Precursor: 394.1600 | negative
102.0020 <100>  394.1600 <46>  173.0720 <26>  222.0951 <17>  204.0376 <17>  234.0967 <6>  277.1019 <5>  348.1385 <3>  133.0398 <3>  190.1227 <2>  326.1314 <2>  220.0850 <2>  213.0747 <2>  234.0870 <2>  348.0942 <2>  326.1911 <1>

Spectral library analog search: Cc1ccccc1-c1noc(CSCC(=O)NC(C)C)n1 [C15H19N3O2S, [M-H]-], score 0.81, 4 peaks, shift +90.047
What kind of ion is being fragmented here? [M-H]-
What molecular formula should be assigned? C22H25N3O2S
What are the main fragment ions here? 222.0951 C12H16NOS-, 173.0720 C10H9N2O-, 102.0020 C3H4NOS-
Please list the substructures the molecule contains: amide; thioether; benzene ring
Propose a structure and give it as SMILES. CCc1ccc(C(C)NC(=O)CSCc2nc(-c3ccccc3C)no2)cc1
Instrument: Bruker timsTOF Pro 2
CE: 20/40/60 eV combined
Collision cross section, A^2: 193.6
